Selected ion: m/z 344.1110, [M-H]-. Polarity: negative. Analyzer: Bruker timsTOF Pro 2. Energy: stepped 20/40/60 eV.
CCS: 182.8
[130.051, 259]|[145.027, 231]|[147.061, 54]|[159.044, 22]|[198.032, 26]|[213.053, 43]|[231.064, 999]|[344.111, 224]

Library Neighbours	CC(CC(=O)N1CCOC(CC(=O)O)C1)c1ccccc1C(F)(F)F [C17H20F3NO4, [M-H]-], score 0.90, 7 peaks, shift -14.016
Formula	C16H18F3NO4
Smiles	CC(CC(=O)N1CCOCC1C(=O)O)c1ccccc1C(F)(F)F
